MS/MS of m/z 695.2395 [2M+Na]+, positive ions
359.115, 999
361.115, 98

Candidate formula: C15H20N4O3S. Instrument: Bruker timsTOF Pro 2. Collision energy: stepped 20/40/60 eV. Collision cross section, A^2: 253.7.
